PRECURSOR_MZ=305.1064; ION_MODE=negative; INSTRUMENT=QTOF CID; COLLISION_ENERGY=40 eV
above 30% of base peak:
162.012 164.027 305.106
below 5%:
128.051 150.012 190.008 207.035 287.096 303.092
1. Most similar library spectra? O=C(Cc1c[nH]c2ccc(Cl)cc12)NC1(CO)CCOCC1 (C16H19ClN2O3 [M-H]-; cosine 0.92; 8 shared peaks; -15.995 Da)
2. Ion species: [M-H]-
3. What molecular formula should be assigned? C16H19ClN2O2
4. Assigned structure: O=C(Cc1c[nH]c2ccc(Cl)cc12)NC1(CO)CCCC1
